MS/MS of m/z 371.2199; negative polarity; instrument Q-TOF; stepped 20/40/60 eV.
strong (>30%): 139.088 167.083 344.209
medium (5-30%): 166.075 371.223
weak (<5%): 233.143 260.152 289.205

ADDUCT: [M-H]-
FORMULA: C19H28N6O2
PRECURSOR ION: C19H27N6O2-
FRAGMENTS: 344.209 C18H26N5O2-; 260.152 C13H18N5O-; 167.083 C8H11N2O2-; 139.088 C7H11N2O-
SMILES: CC(C)Cn1nnc2c1CC(c1nc(CC(=O)NC3CCCC3)no1)CC2
